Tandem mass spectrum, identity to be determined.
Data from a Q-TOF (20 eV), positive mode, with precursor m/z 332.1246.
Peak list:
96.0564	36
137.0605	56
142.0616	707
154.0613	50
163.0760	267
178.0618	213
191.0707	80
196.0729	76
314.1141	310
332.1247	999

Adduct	[M+H]+
Neutral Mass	331.1168
Precursor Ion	C16H18N3O5+
Fragments	314.1141 C16H16N3O4+, 163.0760 C10H11O2+, 142.0616 C5H8N3O2+
Neutral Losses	H2O (water) to 314.1141
Formula	C16H17N3O5
Groups	carboxylic acid; amide; methoxy; benzene ring; pyrazole
Smiles	COc1ccc2c(c1)OCC(C(=O)Nc1ccn(CC(=O)O)n1)C2
